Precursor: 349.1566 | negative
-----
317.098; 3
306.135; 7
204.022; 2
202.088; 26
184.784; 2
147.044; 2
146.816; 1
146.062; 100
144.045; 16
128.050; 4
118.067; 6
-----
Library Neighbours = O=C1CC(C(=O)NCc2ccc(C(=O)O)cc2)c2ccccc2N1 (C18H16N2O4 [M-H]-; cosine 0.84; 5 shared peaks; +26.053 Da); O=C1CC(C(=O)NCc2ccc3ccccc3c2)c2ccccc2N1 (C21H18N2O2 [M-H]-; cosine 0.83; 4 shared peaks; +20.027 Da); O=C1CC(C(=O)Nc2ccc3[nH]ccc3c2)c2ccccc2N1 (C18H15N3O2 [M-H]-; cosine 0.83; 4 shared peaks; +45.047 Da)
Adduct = [M-H]-
Candidate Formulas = C21H22N2O3 (+2.4 ppm), C13H26N4O5S (+4.2 ppm), C11H23ClF4N6 (+8.5 ppm); 55 CHNOPSFCl formulas within 10 ppm
Formula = C21H22N2O3
Smiles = N1(CCC(=O)NC2c3ccccc3CC2O)C(=O)CCc2ccccc21
Instrument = Bruker timsTOF Pro 2
Collision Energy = 20/40/60 eV combined
Ccs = 191.9
